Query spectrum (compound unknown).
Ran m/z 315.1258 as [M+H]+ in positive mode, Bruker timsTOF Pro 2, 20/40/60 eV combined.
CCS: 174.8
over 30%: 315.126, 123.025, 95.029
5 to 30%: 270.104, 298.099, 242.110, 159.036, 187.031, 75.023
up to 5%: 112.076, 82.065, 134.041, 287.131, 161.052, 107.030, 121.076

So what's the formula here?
C16H15FN4O2
Annotation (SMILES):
N#Cc1nc(-c2ccc(F)cc2)oc1N1CCC(C(N)=O)CC1
